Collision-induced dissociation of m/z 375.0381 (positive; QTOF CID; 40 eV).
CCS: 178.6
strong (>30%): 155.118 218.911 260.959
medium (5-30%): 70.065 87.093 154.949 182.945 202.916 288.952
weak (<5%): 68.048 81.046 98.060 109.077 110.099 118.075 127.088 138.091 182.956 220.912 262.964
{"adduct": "[M+H]+", "neutral_mass": "374.0300", "precursor_ion": "C14H20BrN2O3S+", "formula": "C14H19BrN2O3S", "smiles": "NC1CCN(C(=O)CCCS(=O)(=O)c2ccc(Br)cc2)C1"}
